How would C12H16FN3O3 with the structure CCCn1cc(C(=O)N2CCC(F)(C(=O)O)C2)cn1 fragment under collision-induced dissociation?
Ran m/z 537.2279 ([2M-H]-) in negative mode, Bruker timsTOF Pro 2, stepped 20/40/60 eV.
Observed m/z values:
m_z: 109.077; rel: 0.02 | m_z: 152.083; rel: 0.18 | m_z: 204.114; rel: 0.19 | m_z: 224.121; rel: 0.04 | m_z: 248.104; rel: 0.09 | m_z: 268.110; rel: 1.00
Collision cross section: 218.7
